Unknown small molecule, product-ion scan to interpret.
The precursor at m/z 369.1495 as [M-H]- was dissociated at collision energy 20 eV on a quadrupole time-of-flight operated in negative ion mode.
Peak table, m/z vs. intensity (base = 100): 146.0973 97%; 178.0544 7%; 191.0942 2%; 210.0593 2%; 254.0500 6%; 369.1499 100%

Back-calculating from [M-H]-, 369.1495 + 1.0073 yields a neutral mass of 370.1568 Da.
Mass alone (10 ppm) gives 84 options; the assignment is C17H26N2O5S, error +1.4 ppm, RDBE 6.
Interpretation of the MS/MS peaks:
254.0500 C11H12NO4S-, loss of C6H13NO
178.0544 C6H12NO3S-, loss of C11H13NO2
146.0973 C10H12N-, loss of C7H13NO5S
Formula C17H26N2O5S - structure CCC(Cc1ccc(NS(=O)(=O)N2CCC(OC)CC2)cc1)C(=O)O.
